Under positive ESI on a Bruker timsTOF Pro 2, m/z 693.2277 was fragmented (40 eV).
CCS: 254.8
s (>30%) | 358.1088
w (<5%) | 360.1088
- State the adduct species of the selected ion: [2M+Na]+
- Which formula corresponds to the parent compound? C17H21NO4S
- Fragment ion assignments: 358.1088 C17H21NNaO4S+
